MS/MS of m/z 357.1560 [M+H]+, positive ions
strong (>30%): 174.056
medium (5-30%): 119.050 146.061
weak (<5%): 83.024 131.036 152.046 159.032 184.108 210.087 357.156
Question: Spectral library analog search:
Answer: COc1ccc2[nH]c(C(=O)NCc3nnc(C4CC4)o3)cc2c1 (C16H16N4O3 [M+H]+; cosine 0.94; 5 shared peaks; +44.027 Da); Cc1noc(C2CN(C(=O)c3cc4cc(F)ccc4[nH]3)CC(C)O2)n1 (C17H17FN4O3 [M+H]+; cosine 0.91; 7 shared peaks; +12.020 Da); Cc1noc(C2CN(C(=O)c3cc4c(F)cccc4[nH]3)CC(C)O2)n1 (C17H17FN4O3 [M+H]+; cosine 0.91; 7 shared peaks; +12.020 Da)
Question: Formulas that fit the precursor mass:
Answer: C18H20N4O4 (+0.8 ppm), C13H20F4N4O3 (+4.4 ppm), C9H19F3N10S (+5.7 ppm), C11H25FN6O2S2 (+6.4 ppm), C14H26ClFN2O5 (-7.6 ppm); 70 CHNOPSFCl formulas within 10 ppm
Question: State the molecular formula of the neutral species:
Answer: C18H20N4O4
Question: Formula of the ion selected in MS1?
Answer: C18H21N4O4+
Question: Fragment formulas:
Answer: 210.087 C9H12N3O3+, 174.056 C10H8NO2+, 146.061 C9H8NO+
Question: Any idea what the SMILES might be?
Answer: COc1ccc2[nH]c(C(=O)N3CC(C)OC(c4nc(C)no4)C3)cc2c1
Question: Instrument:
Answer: Bruker timsTOF Pro 2
Question: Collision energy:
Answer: 20/40/60 eV combined
Question: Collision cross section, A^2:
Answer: 186.4
